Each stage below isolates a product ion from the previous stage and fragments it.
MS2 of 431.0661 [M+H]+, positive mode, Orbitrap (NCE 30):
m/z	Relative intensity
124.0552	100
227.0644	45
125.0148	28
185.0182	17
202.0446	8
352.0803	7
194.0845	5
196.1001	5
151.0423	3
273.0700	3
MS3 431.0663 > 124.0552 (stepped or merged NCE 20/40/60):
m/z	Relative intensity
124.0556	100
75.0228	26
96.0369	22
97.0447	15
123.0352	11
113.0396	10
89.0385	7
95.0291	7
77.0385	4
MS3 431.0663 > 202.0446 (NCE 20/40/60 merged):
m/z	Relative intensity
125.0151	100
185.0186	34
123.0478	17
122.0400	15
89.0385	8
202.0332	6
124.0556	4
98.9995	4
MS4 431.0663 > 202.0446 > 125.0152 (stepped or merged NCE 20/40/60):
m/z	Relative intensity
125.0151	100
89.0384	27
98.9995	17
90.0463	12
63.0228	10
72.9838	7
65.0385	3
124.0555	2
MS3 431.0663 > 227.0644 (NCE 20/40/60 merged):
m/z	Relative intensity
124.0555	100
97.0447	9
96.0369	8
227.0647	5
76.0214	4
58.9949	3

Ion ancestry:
C18H21ClFN2O3S2+ -(C11H14ClNO3S2)-> C7H7FN+
C18H21ClFN2O3S2+ -(C9H8FNO3S)-> C9H13ClNS+ -(C2H7NS)-> C7H6Cl+
C18H21ClFN2O3S2+ -(C8H9ClO2S)-> C10H12FN2OS+
formula: C18H20ClFN2O3S2
smiles: CS(=O)(=O)N(CC(=O)NCCSCc1cccc(Cl)c1)c1ccc(F)cc1
